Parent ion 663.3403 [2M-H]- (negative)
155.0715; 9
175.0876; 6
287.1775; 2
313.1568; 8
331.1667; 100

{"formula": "C18H24N2O4", "rdbe": "8", "smiles": "c1(N2CCCC2=O)cccc(NC(=O)CC(CC)(CC)C(=O)O)c1", "instrument": "Bruker timsTOF Pro 2", "collision_energy": "40 eV", "ccs": "245.8"}
